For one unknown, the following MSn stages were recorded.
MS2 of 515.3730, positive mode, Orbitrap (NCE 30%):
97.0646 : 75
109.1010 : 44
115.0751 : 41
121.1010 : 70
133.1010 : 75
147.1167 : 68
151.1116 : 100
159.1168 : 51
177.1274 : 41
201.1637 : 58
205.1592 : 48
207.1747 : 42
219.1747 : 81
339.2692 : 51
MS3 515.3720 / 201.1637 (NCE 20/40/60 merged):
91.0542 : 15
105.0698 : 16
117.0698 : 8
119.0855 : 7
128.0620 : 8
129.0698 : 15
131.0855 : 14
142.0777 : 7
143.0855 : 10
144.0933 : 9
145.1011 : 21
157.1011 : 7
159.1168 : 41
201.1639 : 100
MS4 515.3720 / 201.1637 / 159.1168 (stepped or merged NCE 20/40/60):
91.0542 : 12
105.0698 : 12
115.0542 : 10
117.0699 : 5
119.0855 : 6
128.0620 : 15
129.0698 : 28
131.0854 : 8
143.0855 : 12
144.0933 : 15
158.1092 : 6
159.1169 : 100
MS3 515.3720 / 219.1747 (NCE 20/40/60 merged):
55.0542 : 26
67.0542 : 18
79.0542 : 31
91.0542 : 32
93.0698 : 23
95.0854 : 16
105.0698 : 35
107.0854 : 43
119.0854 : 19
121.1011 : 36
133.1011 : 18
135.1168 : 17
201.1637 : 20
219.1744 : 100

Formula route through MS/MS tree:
C32H51O5+, minus C17H30O5 gives C15H21+, minus C3H6 gives C12H15+
C32H51O5+, minus C17H28O4 gives C15H23O+
Precursor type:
[M+H-H2O]+
From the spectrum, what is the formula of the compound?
C32H52O6
Structure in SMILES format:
CC(=O)OC(C(O)CC(C)C1=C2CC(O)C3C4(C)CCC(=O)C(C)(C)C4CCC3(C)C2(C)CC1)C(C)(C)O
Name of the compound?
alisol A 24-acetate
